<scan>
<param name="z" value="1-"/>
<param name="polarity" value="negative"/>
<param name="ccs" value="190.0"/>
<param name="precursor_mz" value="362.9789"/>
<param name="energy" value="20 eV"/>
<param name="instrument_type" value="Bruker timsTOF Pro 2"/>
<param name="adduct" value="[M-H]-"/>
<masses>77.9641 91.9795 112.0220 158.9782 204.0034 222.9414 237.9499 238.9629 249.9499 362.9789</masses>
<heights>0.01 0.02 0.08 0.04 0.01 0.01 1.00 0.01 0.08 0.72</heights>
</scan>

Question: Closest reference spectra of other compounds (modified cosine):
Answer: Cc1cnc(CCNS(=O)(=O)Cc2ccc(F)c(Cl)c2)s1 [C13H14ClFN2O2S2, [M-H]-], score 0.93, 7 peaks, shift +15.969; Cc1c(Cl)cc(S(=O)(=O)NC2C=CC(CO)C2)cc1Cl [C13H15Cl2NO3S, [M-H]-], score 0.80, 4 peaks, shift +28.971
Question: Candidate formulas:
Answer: C21H7Cl2FO (+1.0 ppm), C13H14Cl2N2O2S2 (-3.3 ppm), C7H13Cl2F3N2O5S (-3.5 ppm), C11H5ClN8O3S (-8.8 ppm); 167 CHNOPSFCl formulas within 10 ppm
Question: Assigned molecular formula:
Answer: C13H14Cl2N2O2S2
Question: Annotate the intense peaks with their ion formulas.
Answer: 249.9499 C8H6Cl2NO2S-, 237.9499 C7H6Cl2NO2S-, 112.0220 C5H6NS-
Question: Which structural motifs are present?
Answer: sulfonamide, benzene ring, thiazole, aryl chloride
Question: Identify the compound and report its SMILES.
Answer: Cc1cnc(CCNS(=O)(=O)Cc2cc(Cl)cc(Cl)c2)s1
Question: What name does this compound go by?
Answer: 1-(3,5-dichlorophenyl)-N-[2-(5-methyl-1,3-thiazol-2-yl)ethyl]methanesulfonamide
